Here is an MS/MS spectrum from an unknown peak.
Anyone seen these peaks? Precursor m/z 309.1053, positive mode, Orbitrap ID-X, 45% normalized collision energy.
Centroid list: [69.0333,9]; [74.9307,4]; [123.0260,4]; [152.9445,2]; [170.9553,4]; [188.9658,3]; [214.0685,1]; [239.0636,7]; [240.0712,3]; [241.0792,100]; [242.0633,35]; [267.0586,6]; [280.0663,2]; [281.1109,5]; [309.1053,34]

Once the [M+H]+ adduct is accounted for, M = 309.1053 - 1.0073 = 308.0980 Da.
Mass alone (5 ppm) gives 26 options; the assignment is C18H16N2OS, error -1.0 ppm, RDBE 12.
Sub-formulas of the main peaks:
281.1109 C17H17N2S+, loss of carbon monoxide (CO)
267.0586 C15H11N2OS+, loss of C3H6
241.0792 C14H13N2S+, loss of C4H4O
239.0636 C14H11N2S+, loss of C4H6O
69.0333 C4H5O+, loss of C14H12N2S
Likely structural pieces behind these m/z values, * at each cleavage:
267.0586 *C(=O)Nc1ccc(-c2nc3cc(C)ccc3s2)cc1
241.0792 *Nc1ccc(-c2nc3cc(C)ccc3s2)cc1
239.0636 *Nc1ccc(-c2nc3cc(C)ccc3s2)cc1
69.0333 *C(=O)C1CC1
Thus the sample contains N-[4-(5-methyl-1,3-benzothiazol-2-yl)phenyl]cyclopropanecarboxamide (C18H16N2OS), drawn as Cc1ccc2sc(-c3ccc(NC(=O)C4CC4)cc3)nc2c1.
